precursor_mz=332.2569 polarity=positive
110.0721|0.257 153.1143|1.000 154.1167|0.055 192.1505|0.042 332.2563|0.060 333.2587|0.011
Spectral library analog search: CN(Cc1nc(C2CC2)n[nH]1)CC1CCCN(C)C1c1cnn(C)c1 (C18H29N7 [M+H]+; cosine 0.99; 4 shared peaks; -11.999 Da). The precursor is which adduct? [M+H]+. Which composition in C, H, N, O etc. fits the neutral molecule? C17H29N7. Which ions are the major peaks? 192.1505 C11H18N3+; 153.1143 C7H13N4+; 110.0721 C5H8N3+. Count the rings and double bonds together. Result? 7. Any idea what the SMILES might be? CCc1nc(CN(C)CC2CCCN(C)C2c2cnn(C)c2)n[nH]1. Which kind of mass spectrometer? Bruker timsTOF Pro 2. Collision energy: stepped 20/40/60 eV. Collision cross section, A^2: 179.1.
